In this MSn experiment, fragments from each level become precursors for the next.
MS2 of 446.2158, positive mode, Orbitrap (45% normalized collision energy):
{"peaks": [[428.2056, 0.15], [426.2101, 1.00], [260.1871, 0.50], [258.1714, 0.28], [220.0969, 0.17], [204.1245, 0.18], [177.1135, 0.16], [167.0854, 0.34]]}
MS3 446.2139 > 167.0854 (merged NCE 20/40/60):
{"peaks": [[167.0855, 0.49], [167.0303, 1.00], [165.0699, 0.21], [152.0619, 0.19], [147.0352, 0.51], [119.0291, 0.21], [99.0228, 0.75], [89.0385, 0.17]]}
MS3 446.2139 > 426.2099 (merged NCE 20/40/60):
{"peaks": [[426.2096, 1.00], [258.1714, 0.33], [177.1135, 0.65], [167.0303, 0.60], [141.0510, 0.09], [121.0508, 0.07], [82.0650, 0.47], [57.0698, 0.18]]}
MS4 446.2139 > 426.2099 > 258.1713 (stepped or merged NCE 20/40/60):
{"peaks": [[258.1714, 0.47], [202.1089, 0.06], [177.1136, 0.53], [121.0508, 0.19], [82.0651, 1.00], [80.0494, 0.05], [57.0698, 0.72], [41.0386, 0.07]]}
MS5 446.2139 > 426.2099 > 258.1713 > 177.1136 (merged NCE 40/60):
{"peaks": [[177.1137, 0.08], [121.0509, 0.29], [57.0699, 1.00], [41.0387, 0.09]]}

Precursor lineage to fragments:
C23H27F3N5O+ -(FH)-> C23H26F2N5O+ -(C9H6F2O)-> C14H20N5+ -(C5H7N)-> C9H13N4+
adduct	[M+H]+
formula	C23H26F3N5O
smiles	CC(C)(C)c1ccc2nnc(C3CCN(C(=O)Cc4cccc(C(F)(F)F)c4)CC3)n2n1
